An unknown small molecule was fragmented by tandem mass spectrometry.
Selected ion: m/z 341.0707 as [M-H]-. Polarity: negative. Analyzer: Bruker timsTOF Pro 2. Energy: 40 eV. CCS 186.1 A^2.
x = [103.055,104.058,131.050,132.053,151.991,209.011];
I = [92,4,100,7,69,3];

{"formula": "C18H15ClN2O3", "smiles": "CNC(=O)c1cc(NC(=O)c2oc3ccccc3c2C)ccc1Cl", "name": "N-[4-chloro-3-(methylcarbamoyl)phenyl]-3-methyl-1-benzofuran-2-carboxamide"}
